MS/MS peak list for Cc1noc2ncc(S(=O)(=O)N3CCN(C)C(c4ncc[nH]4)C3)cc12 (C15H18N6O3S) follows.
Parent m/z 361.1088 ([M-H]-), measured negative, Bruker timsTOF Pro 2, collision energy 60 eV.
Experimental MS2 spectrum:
80.0390:9[C4H4N2-] 91.0301:3[C5H3N2-] 92.0261:4[C4H2N3-] 93.0461:4[C5H5N2-] 94.0308:9 106.0303:29 106.0418:6[C5H4N3-] 107.0497:19 115.0302:8[C7H3N2-] 118.0178:100 119.0251:9[C6H3N2O-] 121.0406:7[C6H5N2O-] 122.0245:9 122.0732:25[C6H8N3-] 133.0406:13[C7H5N2O-] 142.0399:7 165.1145:10[C8H13N4-] 181.9796:9 212.0099:3
CCS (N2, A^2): 174.4
